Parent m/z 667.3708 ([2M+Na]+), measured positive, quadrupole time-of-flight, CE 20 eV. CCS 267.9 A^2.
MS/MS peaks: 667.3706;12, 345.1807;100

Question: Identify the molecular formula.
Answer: C18H22N6
